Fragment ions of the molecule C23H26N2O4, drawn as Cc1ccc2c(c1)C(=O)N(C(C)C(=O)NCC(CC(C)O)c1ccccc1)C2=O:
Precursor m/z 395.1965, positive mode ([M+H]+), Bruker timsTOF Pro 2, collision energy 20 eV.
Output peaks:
145.1019 / 0.12 [C11H13+]
162.1278 / 0.05 [C11H16N+]
188.0713 / 0.97 [C11H10NO2+]
216.0659 / 0.28 [C12H10NO3+]
233.0930 / 0.03 [C12H13N2O3+]
377.1864 / 1.00 [C23H25N2O3+]
395.1972 / 0.14 [C23H27N2O4+]
